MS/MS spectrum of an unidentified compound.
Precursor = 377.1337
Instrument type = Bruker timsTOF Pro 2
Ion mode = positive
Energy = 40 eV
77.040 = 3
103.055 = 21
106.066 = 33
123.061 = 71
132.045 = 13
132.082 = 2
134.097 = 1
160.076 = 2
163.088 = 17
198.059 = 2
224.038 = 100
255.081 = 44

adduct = [M+H]+
formula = C19H21FN2O3S
smiles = c1cc(N2CCCS2(=O)=O)ccc1C(=O)N(C)C(C)c1ccc(F)cc1
